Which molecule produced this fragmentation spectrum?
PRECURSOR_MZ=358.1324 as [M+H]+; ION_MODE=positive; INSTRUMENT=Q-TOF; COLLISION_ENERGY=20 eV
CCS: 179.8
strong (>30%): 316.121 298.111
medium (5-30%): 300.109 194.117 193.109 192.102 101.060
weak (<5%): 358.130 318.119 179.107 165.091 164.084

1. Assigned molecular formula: C16H23NO6S
2. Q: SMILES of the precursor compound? COc1cc2c(cc1OC)CN(S(=O)(=O)CCCOC(C)=O)CC2
